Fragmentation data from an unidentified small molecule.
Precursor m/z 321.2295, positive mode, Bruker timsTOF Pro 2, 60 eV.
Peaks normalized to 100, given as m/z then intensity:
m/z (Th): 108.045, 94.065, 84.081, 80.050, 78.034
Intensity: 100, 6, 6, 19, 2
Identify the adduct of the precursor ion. [M+H]+. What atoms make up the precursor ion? C17H29N4O2+. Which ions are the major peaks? 108.045 C6H6NO+, 94.065 C6H8N+, 84.081 C5H10N+, 80.050 C5H6N+. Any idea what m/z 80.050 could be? C5H6N+. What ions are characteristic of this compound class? 84.081 = tetrahydropyridinium (piperidine type). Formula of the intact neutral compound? C17H28N4O2. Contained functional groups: amide; tertiary amine; piperidine. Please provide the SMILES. c1ccn(C)c1C(=O)N1CCC(N(C)CC(=O)NC(C)C)CC1.
